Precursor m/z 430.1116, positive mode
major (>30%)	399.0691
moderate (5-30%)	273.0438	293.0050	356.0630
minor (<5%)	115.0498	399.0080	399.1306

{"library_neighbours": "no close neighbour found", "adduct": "[M+H]+", "candidate_formulas": "C18H19N7O2S2 (+0.4 ppm), C10H25Cl2N5O9 (+3.2 ppm), C23H16FN5OS (-3.8 ppm), C9H26Cl2FN9OS2 (-4.6 ppm); 122 CHNOPSFCl formulas within 5 ppm", "formula": "C18H19N7O2S2", "neutral_losses": "CH5N (methylamine) to 399.0691", "smiles": "CNC(=O)NC(=O)CSc1nnc(CSc2ccc(C)nn2)n1-c1ccccc1", "instrument": "Orbitrap ID-X", "collision_energy": "20% (normalized)"}
